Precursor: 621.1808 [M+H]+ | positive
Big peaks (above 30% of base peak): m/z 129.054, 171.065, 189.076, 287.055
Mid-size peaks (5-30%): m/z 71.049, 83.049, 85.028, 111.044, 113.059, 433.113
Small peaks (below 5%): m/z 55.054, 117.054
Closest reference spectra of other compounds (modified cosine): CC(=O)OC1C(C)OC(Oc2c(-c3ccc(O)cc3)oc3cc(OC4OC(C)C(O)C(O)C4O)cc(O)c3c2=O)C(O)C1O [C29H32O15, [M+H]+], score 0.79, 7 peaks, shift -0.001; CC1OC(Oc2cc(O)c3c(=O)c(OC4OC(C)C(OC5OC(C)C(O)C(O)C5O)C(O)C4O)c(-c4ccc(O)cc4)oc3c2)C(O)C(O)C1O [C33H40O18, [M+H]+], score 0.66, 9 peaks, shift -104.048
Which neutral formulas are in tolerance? C29H32O15 (-1.0 ppm), C32H30FN2O8P (+1.8 ppm), C22H37FN2O13S2 (+2.3 ppm), C29H31F6O6P (-4.4 ppm), C29H26F2N8O4S (-4.9 ppm); 504 CHNOPSFCl formulas within 5 ppm
Suggest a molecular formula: C29H32O15
Looking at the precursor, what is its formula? C29H33O15+
Determine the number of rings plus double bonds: 14
What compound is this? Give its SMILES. CC(=O)OC1C(O)C(C)OC(Oc2c(-c3ccc(O)cc3)oc3cc(OC4OC(C)C(O)C(O)C4O)cc(O)c3c2=O)C1O
Which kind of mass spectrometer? Orbitrap ID-X
CE: merged NCE 15/20/60
